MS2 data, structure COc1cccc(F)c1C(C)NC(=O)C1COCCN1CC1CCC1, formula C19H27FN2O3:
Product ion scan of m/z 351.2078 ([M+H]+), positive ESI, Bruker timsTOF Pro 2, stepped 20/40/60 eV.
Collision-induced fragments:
351.209=228 <C19H28FN2O3+>, 199.144=20 <C10H19N2O2+>, 154.123=999 <C9H16NO+>, 153.072=187 <C9H10FO+>, 138.048=26 <C8H7FO+>, 103.055=63 <C8H7+>, 86.061=191 <C4H8NO+>
Ion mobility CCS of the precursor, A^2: 184.8
